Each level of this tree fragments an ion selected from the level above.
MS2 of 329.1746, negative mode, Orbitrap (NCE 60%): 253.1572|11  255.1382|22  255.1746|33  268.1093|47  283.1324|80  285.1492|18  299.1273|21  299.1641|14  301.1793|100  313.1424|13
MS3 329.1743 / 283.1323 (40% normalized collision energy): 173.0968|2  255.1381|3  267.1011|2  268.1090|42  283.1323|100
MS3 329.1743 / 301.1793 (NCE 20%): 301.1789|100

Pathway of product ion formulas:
C20H25O4-, minus C2H6O gives C18H19O3-
C20H25O4-, minus CO gives C19H25O3-
ADDUCT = [M-H]-
FORMULA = C20H26O4
SMILES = C1(=O)OCC23CCC(C)C(C)(CCc4ccoc4)C2CC(O)C=C13
NAME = 7-[2-(furan-3-yl)ethyl]-5-hydroxy-7,8-dimethyl-5,6,6a,8,9,10-hexahydro-1H-benzo[d][2]benzofuran-3-one
